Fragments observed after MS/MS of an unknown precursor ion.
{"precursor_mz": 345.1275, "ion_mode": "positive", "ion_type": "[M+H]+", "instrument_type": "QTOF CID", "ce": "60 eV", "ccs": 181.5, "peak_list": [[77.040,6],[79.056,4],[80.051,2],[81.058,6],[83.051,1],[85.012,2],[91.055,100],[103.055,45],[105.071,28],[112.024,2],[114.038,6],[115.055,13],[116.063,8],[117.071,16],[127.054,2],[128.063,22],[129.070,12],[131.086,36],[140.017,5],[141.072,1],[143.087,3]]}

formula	C18H20N2O3S
smiles	Cc1sc(C(N)=O)cc1NC(=O)C1(c2ccccc2)CCOCC1
